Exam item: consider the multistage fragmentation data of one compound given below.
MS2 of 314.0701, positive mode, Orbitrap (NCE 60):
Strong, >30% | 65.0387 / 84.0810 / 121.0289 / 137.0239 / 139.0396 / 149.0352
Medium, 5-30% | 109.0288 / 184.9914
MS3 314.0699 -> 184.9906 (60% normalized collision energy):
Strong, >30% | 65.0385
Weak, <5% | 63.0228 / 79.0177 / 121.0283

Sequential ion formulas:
C13H16NO6S+ -(C6H11NO2)-> C7H5O4S+
1. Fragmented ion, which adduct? [M+H]+
2. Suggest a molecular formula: C13H15NO6S
3. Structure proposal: CC1CCC(C(=O)O)N1S(=O)(=O)c1ccc2c(c1)OCO2
